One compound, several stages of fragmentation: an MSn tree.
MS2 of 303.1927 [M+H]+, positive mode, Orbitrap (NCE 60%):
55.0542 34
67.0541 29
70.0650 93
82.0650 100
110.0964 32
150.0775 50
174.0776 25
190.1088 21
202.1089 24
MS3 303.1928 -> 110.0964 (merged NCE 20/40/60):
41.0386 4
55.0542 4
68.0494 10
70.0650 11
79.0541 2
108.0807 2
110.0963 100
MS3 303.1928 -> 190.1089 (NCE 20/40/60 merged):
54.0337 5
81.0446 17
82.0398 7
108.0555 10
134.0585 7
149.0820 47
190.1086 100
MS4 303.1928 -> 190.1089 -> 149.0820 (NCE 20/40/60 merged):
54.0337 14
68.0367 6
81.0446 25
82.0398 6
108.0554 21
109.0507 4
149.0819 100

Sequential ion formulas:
C15H23N6O+ -(C8H11N5O)-> C7H12N+
C15H23N6O+ -(C6H11NO)-> C9H12N5+ -(C2H3N)-> C7H9N4+
1. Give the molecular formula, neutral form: C15H22N6O
2. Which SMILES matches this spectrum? Cc1nnc2c(NC3CCN(C4CCOCC4)C3)nccn12
